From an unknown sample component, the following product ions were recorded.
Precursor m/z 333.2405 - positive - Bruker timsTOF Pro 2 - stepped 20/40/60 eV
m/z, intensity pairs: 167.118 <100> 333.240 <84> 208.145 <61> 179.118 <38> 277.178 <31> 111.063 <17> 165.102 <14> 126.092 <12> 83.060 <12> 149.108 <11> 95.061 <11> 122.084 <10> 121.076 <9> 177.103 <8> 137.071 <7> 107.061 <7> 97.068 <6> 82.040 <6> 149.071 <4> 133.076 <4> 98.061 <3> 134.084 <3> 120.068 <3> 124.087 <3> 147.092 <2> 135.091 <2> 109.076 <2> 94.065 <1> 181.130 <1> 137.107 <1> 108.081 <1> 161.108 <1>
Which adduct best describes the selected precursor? [M+H]+
List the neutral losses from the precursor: C4H8 (butene) to 277.178
Elemental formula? C17H28N6O
Calculate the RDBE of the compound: 7
Substructures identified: secondary amine; imidazole
Annotated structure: Cn1ccnc1C1OCCCC1CNCc1ncnn1C(C)(C)C
Proper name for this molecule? [(1-tert-butyl-1H-1,2,4-triazol-5-yl)methyl]({[(2R,3S)-2-(1-methyl-1H-imidazol-2-yl)oxan-3-yl]methyl})amine
